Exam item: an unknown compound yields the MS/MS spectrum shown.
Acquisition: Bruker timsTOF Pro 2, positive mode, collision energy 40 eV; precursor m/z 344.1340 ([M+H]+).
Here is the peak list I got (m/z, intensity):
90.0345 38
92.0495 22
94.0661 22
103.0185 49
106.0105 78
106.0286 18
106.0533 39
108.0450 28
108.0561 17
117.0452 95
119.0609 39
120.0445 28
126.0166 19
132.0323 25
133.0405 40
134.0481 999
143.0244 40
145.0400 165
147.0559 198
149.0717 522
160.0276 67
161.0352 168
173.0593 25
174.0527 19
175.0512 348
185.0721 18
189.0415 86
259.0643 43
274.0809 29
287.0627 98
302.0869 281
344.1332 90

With [M+H]+ as the ion type, we get M = 344.1340 - 1.0073 = 343.1267.
Elemental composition C14H16F3N5O2 (+3.2 ppm, RDBE 8), picked from 59 formulas within 10 ppm.
Diagnostic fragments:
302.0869 C11H11F3N5O2+, loss of propene (C3H6)
287.0627 C10H8F3N5O2+, loss of C4H9
189.0415 C8H5N4O2+, loss of C6H12F3N
106.0105 C3H2F2NO+, loss of C11H15FN4O
Structural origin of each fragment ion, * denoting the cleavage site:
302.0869 *N(CC(F)(F)F)C(=O)c1ccc(OC)c(-n2cnnn2)c1
287.0627 *Oc1ccc(C(=O)N(*)CC(F)(F)F)cc1-n1cnnn1
189.0415 *Oc1ccc(C(*)=O)cc1-n1cnnn1
The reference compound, COc1ccc(C(=O)N(CC(F)(F)F)C(C)C)cc1-n1cnnn1, has the formula C14H16F3N5O2.
